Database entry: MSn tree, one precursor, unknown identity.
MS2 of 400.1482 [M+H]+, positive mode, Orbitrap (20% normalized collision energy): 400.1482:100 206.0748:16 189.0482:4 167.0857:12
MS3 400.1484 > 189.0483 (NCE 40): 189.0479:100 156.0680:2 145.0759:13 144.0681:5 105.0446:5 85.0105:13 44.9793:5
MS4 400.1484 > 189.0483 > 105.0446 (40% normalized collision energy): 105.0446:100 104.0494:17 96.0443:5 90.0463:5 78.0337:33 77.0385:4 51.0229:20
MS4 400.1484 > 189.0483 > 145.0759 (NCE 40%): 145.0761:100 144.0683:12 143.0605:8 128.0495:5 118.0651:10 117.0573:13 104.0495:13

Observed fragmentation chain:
C24H22N3OS+ -(C14H13NO)-> C10H9N2S+ -(CS)-> C9H9N2+
1. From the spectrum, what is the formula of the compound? C24H21N3OS
2. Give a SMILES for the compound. c1ccccc1C(C(=O)NCCc1csc(-c2ccncc2)n1)c1ccccc1
